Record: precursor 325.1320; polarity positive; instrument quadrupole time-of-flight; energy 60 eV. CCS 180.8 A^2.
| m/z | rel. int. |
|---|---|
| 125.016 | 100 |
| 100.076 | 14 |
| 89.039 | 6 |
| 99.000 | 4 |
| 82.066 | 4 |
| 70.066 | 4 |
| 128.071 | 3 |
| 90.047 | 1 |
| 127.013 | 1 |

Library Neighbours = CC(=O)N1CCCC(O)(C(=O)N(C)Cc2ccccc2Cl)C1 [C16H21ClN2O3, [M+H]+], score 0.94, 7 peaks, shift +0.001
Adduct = [M+H]+
Candidate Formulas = C16H21ClN2O3 (+2.0 ppm), C8H19F3N4O6 (-2.9 ppm), C9H20N6O5S (+9.7 ppm); 49 CHNOPSFCl formulas within 10 ppm
Formula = C16H21ClN2O3
Precursor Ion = C16H22ClN2O3+
Fragments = 125.016 C7H6Cl+, 100.076 C5H10NO+, 89.039 C7H5+, 82.066 C5H8N+, 70.066 C4H8N+
Diagnostic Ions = 125.016 = chlorobenzyl; 70.066 = pyrrolinium (proline/pyrrolidine immonium)
Smiles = CCC(NC(=O)CN1CCCC1C(=O)O)c1ccc(Cl)cc1
